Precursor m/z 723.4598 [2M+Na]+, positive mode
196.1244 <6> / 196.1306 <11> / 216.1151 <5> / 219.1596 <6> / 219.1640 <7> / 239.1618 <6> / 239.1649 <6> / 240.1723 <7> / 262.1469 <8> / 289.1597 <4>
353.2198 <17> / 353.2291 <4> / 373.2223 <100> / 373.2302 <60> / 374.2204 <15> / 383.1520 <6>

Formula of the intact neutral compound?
C16H27FN8
What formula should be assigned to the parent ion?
C32H54F2N16Na+
Major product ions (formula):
373.2223 C16H27FN8Na+; 219.1596 C12H19N4+; 196.1244 C10H15FN3+
Give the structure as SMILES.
n1nc(CN(C)CC2CC(F)CN2Cc2ccnn2C)n(CCC)n1
Which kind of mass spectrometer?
Bruker timsTOF Pro 2
Energy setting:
60 eV
Collision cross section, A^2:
266.8
